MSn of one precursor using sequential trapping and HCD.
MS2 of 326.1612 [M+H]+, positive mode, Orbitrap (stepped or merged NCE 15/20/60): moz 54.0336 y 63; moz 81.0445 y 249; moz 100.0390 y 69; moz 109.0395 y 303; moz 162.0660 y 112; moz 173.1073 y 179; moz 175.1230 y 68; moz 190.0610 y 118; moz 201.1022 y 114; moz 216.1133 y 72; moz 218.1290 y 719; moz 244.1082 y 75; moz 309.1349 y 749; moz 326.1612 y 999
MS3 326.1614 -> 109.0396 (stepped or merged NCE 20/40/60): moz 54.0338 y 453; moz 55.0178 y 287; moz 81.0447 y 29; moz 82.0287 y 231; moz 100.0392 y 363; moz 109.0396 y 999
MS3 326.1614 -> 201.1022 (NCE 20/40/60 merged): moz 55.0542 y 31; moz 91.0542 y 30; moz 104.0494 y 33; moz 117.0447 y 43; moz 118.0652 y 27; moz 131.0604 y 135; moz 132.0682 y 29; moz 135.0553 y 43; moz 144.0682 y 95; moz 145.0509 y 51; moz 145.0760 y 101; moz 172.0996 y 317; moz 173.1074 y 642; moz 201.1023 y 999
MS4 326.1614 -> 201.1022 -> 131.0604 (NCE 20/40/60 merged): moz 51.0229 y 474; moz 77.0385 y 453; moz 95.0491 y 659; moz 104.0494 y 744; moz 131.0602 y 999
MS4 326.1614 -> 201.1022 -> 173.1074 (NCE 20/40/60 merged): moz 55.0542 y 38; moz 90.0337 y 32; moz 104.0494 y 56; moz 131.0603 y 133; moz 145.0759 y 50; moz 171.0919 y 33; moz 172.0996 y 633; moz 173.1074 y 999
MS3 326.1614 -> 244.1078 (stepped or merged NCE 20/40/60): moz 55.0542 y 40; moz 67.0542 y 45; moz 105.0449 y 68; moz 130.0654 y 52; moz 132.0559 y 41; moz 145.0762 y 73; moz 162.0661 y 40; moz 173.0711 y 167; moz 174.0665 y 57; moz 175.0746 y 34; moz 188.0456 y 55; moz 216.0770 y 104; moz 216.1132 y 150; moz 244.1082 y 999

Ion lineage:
C17H20N5O2+ -(C12H15N3O)-> C5H5N2O+
C17H20N5O2+ -(C5H7N3O)-> C12H13N2O+ -(C4H6O)-> C8H7N2+
C17H20N5O2+ -(C5H7N3O)-> C12H13N2O+ -(CO)-> C11H13N2+
C17H20N5O2+ -(C4H6N2)-> C13H14N3O2+
FORMULA: C17H19N5O2
SMILES: NC(=O)c1ccc(N2CCCCC2)c(NC(=O)c2ccnnc2)c1
